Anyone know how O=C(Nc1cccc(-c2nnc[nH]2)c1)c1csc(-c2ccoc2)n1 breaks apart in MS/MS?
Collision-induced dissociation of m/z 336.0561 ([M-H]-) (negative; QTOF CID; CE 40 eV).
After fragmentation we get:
92.0140 2
142.0409 6
150.0019 18
159.0667 4
185.0474 100
